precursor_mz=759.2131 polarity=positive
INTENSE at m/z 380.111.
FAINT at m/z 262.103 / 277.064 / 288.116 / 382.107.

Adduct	[2M+H]+
Formula	C17H21N3O3S2
Smiles	Cc1nc2cc(C(=O)N3CCSCC3)ccc2n1C1CCS(=O)(=O)C1
Name	3-[2-methyl-5-(thiomorpholine-4-carbonyl)-1H-1,3-benzodiazol-1-yl]-1lambda6-thiolane-1,1-dione
Instrument	Bruker timsTOF Pro 2
Collision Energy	60 eV
Ccs	266.4
